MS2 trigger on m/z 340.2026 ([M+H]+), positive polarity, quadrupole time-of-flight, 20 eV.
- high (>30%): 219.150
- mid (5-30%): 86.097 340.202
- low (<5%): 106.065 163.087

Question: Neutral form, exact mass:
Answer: 339.1947
Question: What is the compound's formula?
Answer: C20H25N3O2
Question: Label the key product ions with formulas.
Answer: 219.150 C13H19N2O+; 86.097 C5H12N+
Question: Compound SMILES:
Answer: CC(C)CN(CC(=O)Nc1ccccc1)CC(=O)Nc1ccccc1
